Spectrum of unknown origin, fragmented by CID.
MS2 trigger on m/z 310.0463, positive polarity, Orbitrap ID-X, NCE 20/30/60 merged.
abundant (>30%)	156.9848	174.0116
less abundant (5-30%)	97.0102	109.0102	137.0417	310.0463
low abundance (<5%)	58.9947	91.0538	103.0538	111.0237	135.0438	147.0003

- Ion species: [M+H]+
- Enter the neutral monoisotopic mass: 309.0390
- Fragment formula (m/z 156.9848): C7H3ClFO+
- To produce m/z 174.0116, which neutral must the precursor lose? C8H8S
- Top-ranked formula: C15H13ClFNOS
- From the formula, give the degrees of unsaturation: 9
- Give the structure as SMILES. O=C(NCC1(c2ccsc2)CC1)c1ccc(F)cc1Cl
